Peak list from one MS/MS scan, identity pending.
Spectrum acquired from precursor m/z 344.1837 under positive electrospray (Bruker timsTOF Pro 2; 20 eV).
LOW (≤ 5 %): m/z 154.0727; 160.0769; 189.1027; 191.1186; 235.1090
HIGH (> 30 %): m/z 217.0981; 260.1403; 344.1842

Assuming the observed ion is [M+H]+, M is 344.1837 - 1.0073 = 343.1764 Da.
10 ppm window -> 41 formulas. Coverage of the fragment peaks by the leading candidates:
C11H24F3N7S -0.5 ppm, 99%
C16H21N7O2 +2.2 ppm, 100%
C14H26N5O3P -2.6 ppm, 100%
Candidate C16H21N7O2 preferred (+2.2 ppm, RDBE 10); candidates such as C14H26N5O3P achieve the same coverage only with more heteroatom kinds.
Product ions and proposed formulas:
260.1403 C14H18N3O2+, loss of C2H4N4
217.0981 C12H13N2O2+, loss of C4H9N5
191.1186 C11H15N2O+, loss of C5H7N5O
Parts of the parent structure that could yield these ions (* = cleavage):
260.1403 *C(C)NC(=O)N1CC2CC(C1)c1cccc(=O)n1C2
217.0981 *C(=O)N1CC2CC(C1)c1cccc(=O)n1C2
191.1186 *N1CC2CC(C1)c1cccc(=O)n1C2
The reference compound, CC(NC(=O)N1CC2CC(C1)c1cccc(=O)n1C2)c1nnnn1C, has the formula C16H21N7O2.
